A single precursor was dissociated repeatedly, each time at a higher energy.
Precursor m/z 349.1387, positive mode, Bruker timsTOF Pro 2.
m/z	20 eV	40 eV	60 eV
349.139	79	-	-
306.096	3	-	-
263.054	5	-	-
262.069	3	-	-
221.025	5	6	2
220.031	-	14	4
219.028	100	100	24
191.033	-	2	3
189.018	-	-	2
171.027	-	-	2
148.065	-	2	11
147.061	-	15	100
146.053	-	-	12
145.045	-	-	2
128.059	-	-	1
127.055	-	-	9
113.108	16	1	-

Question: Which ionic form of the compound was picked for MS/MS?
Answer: [M+H]+
Question: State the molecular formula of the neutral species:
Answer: C18H21FN2O2S
Question: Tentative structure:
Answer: Cc1cc(C(=O)N2CCN(CCO)CC2)sc1-c1ccc(F)cc1
